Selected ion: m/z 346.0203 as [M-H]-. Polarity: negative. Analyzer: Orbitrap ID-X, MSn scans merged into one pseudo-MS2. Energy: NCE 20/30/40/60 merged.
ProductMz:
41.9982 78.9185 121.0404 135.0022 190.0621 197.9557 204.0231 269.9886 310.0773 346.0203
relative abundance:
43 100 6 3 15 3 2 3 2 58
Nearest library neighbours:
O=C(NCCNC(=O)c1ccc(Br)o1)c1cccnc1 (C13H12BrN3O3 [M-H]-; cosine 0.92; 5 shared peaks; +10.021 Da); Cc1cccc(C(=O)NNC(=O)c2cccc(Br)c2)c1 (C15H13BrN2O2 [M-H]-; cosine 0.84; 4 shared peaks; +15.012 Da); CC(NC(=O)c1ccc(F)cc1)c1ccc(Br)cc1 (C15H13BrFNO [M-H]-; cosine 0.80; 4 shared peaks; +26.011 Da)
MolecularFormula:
C15H14BrN3O2
Major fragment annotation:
197.9557 C7H5BrNO-; 190.0621 C9H8N3O2-; 121.0404 C6H5N2O-; 78.9185 Br-; 41.9982 CNO-
Are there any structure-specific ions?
78.9185 = bromide, 41.9982 = cyanate
From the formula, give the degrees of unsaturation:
10
Q: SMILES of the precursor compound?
O=C(NCCNC(=O)c1ccccc1Br)c1ccncc1
